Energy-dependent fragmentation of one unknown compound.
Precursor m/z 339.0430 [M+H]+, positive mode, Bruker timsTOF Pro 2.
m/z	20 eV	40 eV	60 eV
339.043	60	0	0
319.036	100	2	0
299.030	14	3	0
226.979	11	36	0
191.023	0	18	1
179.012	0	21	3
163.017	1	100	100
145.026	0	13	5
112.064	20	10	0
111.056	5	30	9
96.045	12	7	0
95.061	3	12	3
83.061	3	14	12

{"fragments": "319.036 C12H10F3N2O3S+; 299.030 C12H9F2N2O3S+; 226.979 C7H3F4O2S+; 145.026 C7H4F3+; 112.064 C5H8N2O+; 111.056 C5H7N2O+; 83.061 C4H7N2+", "formula": "C12H10F4N2O3S", "smiles": "O=S(=O)(NCCc1cnoc1)c1cc(C(F)(F)F)ccc1F", "name": "2-fluoro-N-[2-(1,2-oxazol-4-yl)ethyl]-5-(trifluoromethyl)benzene-1-sulfonamide"}
